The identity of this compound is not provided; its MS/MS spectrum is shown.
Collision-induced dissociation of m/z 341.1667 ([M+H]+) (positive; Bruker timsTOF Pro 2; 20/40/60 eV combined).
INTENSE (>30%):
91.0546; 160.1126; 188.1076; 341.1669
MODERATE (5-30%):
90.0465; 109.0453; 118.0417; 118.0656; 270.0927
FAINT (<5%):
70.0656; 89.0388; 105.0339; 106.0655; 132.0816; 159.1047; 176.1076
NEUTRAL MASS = 340.1587
PRECURSOR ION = C20H22FN2O2+
FRAGMENTS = 270.0927 C16H13FNO2+, 160.1126 C11H14N+, 118.0417 C8H6O+, 109.0453 C7H6F+, 91.0546 C7H7+
NEUTRAL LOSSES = C4H9N (pyrrolidine) to 270.0927
DIAGNOSTIC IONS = 109.0453 = fluorobenzyl; 105.0339 = benzoyl; 91.0546 = benzyl/tropylium; 70.0656 = pyrrolinium (proline/pyrrolidine immonium)
FORMULA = C20H21FN2O2
RDBE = 11
GROUPS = amide, benzene ring, pyrrolidine, aryl fluoride
SMILES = O=C(Cc1ccccc1F)NCc1ccc(C(=O)N2CCCC2)cc1
NAME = 2-(2-fluorophenyl)-N-{[4-(pyrrolidine-1-carbonyl)phenyl]methyl}acetamide
